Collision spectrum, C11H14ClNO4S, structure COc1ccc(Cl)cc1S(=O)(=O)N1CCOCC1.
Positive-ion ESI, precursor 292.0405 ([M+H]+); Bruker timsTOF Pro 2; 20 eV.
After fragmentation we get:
strong (>30%): 204.9730 [C7H6ClO3S+] 292.0411 [C11H15ClNO4S+] 86.0601 [C4H8NO+]
medium (5-30%): 113.0156 [C6H6Cl+] 87.0679 [C4H9NO+] 157.0062 141.0111 [C7H6ClO+] 150.0230 [C4H8NO3S+]
weak (<5%): 77.0384 [C6H5+] 111.0003 [C6H4Cl+] 70.0652 [C4H8N+]
CCS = 155.8
